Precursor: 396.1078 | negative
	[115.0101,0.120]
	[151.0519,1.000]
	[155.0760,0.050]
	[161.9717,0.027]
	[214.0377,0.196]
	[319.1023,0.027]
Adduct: [M+HCOO]-
Candidate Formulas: C15H18ClN5O3 (-0.6 ppm), C24H17NS (+4.1 ppm), C16H13N7O3 (+4.6 ppm), C15H20F3NO3S (-5.7 ppm); 88 CHNOPSFCl formulas within 10 ppm
Formula: C15H18ClN5O3
Rdbe: 9
Smiles: CC1CN(C(=O)Cn2cc(Cl)cn2)CC(c2nc(C3CC3)no2)O1
Instrument: Bruker timsTOF Pro 2
Collision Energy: 20/40/60 eV combined
Ccs: 196.9
